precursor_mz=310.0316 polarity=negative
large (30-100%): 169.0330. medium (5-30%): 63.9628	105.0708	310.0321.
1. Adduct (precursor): [M-H]-
2. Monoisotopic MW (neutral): 311.0383
3. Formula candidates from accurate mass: C14H14ClNO3S (+1.9 ppm), C8H16ClF2NO5S (-5.5 ppm), C15H6F5NO (+6.2 ppm), C15H9N3O3S (+7.8 ppm); 76 CHNOPSFCl formulas within 10 ppm
4. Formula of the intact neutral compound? C14H14ClNO3S
5. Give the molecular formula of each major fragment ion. 169.0330 C8H9O2S-; 105.0708 C8H9-; 63.9628 O2S-
6. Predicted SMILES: Cc1ccc(S(=O)(=O)Nc2cc(Cl)ccc2O)cc1C
7. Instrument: Bruker timsTOF Pro 2
8. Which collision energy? stepped 20/40/60 eV
9. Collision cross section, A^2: 168.1
